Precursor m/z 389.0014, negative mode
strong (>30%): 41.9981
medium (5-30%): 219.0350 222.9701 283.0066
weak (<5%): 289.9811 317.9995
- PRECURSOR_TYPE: [M-H]-
- Elemental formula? C17H9Cl2FN4O2
- Note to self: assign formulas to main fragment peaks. 41.9981 CNO-
- Superclass/class: Benzenoids > Benzene and substituted derivatives > Diphenylacetonitriles
- Compound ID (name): Letrazuril
- Annotation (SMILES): N#CC(c1ccc(F)cc1)c1c(Cl)cc(-n2ncc(=O)[nH]c2=O)cc1Cl
- Instrument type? Orbitrap ID-X
- Collision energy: NCE 60%
